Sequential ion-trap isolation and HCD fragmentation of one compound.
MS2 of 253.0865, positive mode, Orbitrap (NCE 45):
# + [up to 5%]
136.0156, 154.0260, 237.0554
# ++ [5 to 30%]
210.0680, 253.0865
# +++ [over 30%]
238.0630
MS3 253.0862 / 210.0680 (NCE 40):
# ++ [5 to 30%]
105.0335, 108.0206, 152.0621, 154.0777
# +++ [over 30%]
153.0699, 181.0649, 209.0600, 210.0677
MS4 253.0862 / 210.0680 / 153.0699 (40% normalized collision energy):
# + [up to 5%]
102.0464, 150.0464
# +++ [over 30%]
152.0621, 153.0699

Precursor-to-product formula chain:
C16H13O3+, minus C2H3O gives C14H10O2+
adduct	[M+H]+
formula	C16H12O3
smiles	COc1cccc2oc(-c3ccccc3)cc(=O)c12
name	5-Methoxyflavone
